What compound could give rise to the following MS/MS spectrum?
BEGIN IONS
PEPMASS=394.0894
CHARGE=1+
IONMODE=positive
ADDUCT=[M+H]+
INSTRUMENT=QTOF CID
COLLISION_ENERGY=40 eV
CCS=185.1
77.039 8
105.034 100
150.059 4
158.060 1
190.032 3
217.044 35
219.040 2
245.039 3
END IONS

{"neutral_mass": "393.0817", "precursor_ion": "C17H20N3O4S2+", "fragments": "245.039 C12H9N2O2S+, 217.044 C11H9N2OS+, 150.059 C5H12NO2S+, 105.034 C7H5O+, 77.039 C6H5+", "diagnostic_ions": "105.034 = benzoyl; 77.039 = phenyl", "formula": "C17H19N3O4S2", "rdbe": "10", "groups": "amide, benzene ring, thiazole", "smiles": "CN(C(=O)Cc1csc(NC(=O)c2ccccc2)n1)C1CCS(=O)(=O)C1"}
